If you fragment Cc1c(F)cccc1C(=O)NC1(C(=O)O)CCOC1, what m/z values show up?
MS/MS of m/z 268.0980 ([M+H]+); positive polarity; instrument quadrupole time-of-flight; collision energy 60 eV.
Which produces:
strong (>30%): 109.0452 [C7H6F+] 83.0295
medium (5-30%): 89.0391 [C7H5+]
weak (<5%): 137.0402 [C8H6FO+] 136.0541 [C8H7FN+]
